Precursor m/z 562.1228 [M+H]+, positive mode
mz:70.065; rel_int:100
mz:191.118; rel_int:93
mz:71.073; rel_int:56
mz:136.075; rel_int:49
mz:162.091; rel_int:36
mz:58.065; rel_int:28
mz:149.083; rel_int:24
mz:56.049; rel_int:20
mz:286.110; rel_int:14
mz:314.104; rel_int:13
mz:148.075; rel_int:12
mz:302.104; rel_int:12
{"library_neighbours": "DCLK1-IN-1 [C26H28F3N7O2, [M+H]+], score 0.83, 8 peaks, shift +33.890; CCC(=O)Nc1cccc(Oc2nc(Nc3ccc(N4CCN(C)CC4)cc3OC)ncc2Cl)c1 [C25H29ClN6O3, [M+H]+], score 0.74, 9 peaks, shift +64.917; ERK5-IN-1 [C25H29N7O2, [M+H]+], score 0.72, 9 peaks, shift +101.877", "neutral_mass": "561.1158", "formula": "C23H28BrN7O3S", "fragments": "191.118 C11H15N2O+, 71.073 C4H9N+, 70.065 C4H8N+", "name": "ALK inhibitor 1", "smiles": "CNS(=O)(=O)c1ccccc1Nc1nc(Nc2ccc(N3CCN(C)CC3)cc2OC)ncc1Br", "instrument": "Orbitrap ID-X", "collision_energy": "NCE 60"}
